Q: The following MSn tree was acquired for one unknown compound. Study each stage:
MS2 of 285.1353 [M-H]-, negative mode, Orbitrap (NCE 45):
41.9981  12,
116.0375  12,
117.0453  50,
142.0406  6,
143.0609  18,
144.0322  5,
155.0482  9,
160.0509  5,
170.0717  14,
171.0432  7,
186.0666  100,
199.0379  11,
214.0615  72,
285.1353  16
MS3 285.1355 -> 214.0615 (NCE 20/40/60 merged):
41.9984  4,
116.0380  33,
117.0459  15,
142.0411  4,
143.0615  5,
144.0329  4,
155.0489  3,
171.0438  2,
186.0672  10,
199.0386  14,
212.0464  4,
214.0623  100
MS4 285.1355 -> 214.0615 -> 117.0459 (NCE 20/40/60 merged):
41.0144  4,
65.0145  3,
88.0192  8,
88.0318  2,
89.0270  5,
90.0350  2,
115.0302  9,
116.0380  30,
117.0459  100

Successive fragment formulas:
C15H17N4O2- -(C4H9N)-> C11H8N3O2- -(C4H3NO2)-> C7H5N2-
{"formula": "C15H18N4O2", "smiles": "CC(NC(=O)c1ccc2cn[nH]c2c1)C(=O)N1CCCC1"}
